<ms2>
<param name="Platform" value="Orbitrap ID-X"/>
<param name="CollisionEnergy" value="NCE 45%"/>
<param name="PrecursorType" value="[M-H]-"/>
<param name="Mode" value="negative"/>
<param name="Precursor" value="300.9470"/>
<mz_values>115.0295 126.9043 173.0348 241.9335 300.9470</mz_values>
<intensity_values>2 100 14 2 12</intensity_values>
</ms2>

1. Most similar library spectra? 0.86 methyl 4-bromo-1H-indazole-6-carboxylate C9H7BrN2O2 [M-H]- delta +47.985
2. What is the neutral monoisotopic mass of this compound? 301.9552
3. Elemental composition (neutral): C9H7IN2O2
4. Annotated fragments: 173.0348 C9H5N2O2-; 126.9043 I-
5. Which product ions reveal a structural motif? 126.9043 = iodide
6. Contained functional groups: ester; methoxy; benzene ring; pyrazole
7. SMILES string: COC(=O)c1cccc2n[nH]c(I)c12
